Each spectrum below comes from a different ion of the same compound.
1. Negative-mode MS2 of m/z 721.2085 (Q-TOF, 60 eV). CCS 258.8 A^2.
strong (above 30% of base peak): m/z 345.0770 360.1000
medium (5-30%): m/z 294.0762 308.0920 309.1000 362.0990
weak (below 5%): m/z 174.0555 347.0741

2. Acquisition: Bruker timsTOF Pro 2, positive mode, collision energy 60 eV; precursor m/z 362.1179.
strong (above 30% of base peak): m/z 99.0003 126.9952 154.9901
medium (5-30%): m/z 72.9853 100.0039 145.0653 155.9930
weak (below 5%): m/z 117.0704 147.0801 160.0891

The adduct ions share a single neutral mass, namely 361.1079 from 721.2085 as [2M-H]-; 361.1106 from 362.1179 as [M+H]+.
1. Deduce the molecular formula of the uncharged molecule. C19H20ClNO4
2. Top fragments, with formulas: from the [M+H]+ precursor, 154.9901 C7H4ClO2+; 147.0801 C10H11O+; 145.0653 C10H9O+; 126.9952 C6H4ClO+; 99.0003 C5H4Cl+
3. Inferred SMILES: COc1cc2c(cc1OC)CCN(C(=O)c1cc(O)ccc1Cl)CC2
4. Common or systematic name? 4-chloro-3-(7,8-dimethoxy-2,3,4,5-tetrahydro-1H-3-benzazepine-3-carbonyl)phenol
